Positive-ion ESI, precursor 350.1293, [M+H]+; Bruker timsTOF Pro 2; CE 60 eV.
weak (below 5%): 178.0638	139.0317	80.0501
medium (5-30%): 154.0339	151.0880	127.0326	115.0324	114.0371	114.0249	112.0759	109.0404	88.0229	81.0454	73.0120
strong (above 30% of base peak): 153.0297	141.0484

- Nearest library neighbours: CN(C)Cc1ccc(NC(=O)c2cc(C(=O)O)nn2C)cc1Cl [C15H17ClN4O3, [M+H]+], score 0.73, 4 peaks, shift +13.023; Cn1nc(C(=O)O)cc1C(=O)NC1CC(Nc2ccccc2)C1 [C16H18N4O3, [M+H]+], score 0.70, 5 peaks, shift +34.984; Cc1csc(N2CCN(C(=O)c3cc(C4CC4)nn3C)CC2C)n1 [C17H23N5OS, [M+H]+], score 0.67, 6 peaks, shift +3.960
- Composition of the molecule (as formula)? C15H19N5O3S
- Formula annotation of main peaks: 153.0297 C6H5N2O3+; 141.0484 C6H9N2S+; 127.0326 C5H7N2S+; 115.0324 C4H7N2S+; 114.0249 C4H6N2S+; 112.0759 C6H10NO+; 109.0404 C5H5N2O+; 81.0454 C4H5N2+
- What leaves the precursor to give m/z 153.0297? C9H15N3S
- Compound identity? 1-methyl-5-[3-methyl-4-(4-methyl-1,3-thiazol-2-yl)piperazine-1-carbonyl]-1H-pyrazole-3-carboxylic acid
- Which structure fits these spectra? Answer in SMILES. c1(C(=O)O)cc(C(=O)N2CCN(c3nc(C)cs3)C(C)C2)n(C)n1
